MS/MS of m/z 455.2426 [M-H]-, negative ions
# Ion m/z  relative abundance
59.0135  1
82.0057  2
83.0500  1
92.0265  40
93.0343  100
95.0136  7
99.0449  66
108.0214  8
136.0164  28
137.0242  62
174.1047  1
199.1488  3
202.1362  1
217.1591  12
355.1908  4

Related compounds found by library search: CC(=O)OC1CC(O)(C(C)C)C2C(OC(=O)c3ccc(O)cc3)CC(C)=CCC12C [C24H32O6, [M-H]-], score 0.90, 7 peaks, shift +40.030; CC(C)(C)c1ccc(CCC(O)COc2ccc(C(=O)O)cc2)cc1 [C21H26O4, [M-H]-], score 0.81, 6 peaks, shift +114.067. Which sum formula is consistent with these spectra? C27H36O6. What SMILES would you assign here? CC=C(C)C(=O)OC1C=C(C)CC(OC(=O)c2ccc(O)cc2)C2C1(C)CCC2(O)C(C)C. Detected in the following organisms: Ferula communis, Ferula vesceritensis. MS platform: Orbitrap ID-X. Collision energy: 60% (normalized).
